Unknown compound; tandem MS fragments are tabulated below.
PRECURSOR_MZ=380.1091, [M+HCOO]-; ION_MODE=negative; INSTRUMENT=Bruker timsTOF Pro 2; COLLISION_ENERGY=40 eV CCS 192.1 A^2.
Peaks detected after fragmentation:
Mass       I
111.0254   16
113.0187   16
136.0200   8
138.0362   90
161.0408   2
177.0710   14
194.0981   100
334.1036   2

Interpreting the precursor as [M+HCOO]- gives M = 380.1091 - 44.9982, i.e. 335.1109 Da.
Of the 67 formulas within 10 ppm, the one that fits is C16H18FN3O2S (+1.6 ppm, RDBE 9).
With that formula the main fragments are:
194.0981 C11H13FNO-, loss of C6H6N2O3S
138.0362 C7H5FNO-, loss of C10H14N2O3S
136.0200 C7H3FNO-, loss of C10H16N2O3S
111.0254 C6H4FO-, loss of C11H15N3O3S
Fragment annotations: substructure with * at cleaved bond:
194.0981 *NC1CC(C)(C)Oc2cc(F)ccc21
111.0254 *Oc1cc(F)ccc1*
Final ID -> CC1(C)CC(NC(=O)NCc2cscn2)c2ccc(F)cc2O1 | C16H18FN3O2S
